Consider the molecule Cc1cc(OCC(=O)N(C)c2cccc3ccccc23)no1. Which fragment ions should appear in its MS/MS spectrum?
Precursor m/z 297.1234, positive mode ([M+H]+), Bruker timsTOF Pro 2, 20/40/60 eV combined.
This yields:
strong (>30%): 141.0710 [C11H9+] 198.0926 [C13H12NO+]
medium (5-30%): 115.0552 140.0350 [C6H6NO3+] 170.0976 [C12H12N+] 297.1242 [C17H17N2O3+] 112.0404 [C5H6NO2+] 154.0661 [C11H8N+] 155.0728 [C11H9N+] 128.0629 [C10H8+]
weak (<5%): 129.0704 [C10H9+] 168.0816 [C12H10N+] 127.0551 [C10H7+] 156.0805 [C11H10N+]
Collision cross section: 167.1
